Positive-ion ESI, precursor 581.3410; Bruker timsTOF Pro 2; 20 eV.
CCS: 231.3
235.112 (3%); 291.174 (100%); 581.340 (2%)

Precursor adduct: [2M+H]+. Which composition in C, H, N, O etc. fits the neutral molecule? C13H26N2O3S.
